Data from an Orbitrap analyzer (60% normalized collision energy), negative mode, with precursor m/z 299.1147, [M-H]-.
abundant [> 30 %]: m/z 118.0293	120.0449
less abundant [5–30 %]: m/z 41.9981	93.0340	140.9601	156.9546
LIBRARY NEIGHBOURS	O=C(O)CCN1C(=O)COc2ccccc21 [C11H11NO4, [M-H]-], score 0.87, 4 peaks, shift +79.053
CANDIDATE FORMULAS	C15H24O2S2 (+0.7 ppm), C15H16N4O3 (-0.9 ppm), C14H24Cl2F2 (-1.1 ppm); 20 CHNOPSFCl formulas within 5 ppm
FORMULA	C15H16N4O3
FRAGMENTS	120.0449 C7H6NO-, 118.0293 C7H4NO-, 93.0340 C6H5O-
SMILES	CC(C)n1cc(NC(=O)c2ccc3c(c2)NC(=O)CO3)cn1
